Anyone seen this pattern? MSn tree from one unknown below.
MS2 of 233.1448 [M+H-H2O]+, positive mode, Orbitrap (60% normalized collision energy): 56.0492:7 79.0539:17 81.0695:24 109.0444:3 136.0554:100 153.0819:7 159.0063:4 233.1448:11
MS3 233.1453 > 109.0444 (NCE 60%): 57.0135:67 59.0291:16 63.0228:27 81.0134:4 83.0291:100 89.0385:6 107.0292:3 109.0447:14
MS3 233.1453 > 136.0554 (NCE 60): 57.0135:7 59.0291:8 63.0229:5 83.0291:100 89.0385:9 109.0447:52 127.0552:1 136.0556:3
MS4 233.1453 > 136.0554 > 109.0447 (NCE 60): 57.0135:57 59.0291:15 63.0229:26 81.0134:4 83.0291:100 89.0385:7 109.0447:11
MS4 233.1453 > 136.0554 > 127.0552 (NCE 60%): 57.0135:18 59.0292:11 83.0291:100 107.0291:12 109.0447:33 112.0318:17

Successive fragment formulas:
C14H18FN2+ -(C7H12N2)-> C7H6F+
C14H18FN2+ -(C6H11N)-> C8H7FN+ -(CHN)-> C7H6F+
- Elemental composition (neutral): C14H19FN2O
- Elucidated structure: Cc1cc(F)cc(C(=O)NC2CCCC2CN)c1
